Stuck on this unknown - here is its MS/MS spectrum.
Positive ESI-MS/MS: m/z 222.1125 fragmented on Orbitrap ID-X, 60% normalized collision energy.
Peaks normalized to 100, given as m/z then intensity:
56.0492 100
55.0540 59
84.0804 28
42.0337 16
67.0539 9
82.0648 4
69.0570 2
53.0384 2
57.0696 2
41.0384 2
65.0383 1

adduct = [M+H]+
formula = C12H15NO3
smiles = O=C(O)c1ccc(OC2CCNCC2)cc1
name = 4-(4-piperidinyloxy)benzoic acid
